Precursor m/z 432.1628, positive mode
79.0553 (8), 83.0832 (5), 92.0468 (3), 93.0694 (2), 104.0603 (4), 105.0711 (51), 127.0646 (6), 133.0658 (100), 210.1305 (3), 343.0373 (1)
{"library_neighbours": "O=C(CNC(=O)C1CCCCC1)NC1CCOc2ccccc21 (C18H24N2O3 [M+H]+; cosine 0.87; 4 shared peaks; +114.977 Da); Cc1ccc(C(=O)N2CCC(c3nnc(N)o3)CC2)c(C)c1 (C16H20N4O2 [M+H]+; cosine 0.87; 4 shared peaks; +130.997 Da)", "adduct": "[M+Na]+", "formula": "C21H23N5O4", "fragments": "133.0658 C9H9O+; 105.0711 C8H9+; 92.0468 C4H7NNa+", "rdbe": "13", "groups": "amide; benzene ring; piperidine; pyrimidine", "smiles": "Cc1cc(C)cc(C(=O)N2CCCC(c3nc(-c4cn(C)c(=O)[nH]c4=O)no3)C2)c1", "instrument": "Bruker timsTOF Pro 2", "collision_energy": "60 eV", "ccs": "204.5"}
